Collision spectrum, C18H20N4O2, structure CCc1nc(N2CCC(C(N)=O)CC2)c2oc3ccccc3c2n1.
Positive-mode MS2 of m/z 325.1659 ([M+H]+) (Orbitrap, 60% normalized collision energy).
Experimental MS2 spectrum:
69.070; 0.14 <C5H9+>
84.081; 0.10 <C5H10N+>
104.049; 0.06
112.075; 0.15 <C6H10NO+>
132.044; 0.12
159.055; 0.14
160.039; 0.49
197.071; 0.11 <C12H9N2O+>
198.078; 0.14 <C12H10N2O+>
199.086; 0.18 <C12H11N2O+>
212.094; 0.07
214.097; 0.57 <C12H12N3O+>
226.097; 1.00 <C13H12N3O+>
227.105; 0.13
240.113; 0.07 <C14H14N3O+>
252.113; 0.36 <C15H14N3O+>
266.129; 0.07 <C16H16N3O+>
280.144; 0.40 <C17H18N3O+>
308.139; 0.18 <C18H18N3O2+>
325.165; 0.91 <C18H21N4O2+>
